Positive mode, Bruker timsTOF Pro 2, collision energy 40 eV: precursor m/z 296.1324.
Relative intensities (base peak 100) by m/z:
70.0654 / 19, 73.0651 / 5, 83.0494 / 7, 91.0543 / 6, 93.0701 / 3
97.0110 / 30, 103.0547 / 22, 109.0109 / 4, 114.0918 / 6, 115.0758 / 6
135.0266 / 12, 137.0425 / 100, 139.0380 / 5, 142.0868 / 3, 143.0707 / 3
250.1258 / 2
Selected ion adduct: [M+H]+
Write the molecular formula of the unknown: C15H21NO3S
Predicted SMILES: CC(C)(CC(=O)O)CC(=O)N1CCCC1c1cccs1
